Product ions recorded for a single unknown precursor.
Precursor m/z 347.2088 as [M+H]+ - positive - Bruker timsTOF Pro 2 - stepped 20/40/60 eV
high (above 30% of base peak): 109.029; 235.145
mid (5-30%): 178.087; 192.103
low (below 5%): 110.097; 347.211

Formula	C18H26N4O3
Smiles	Cc1occc1C(=O)NC1CCN(C(C)c2nc(C(C)C)no2)CC1
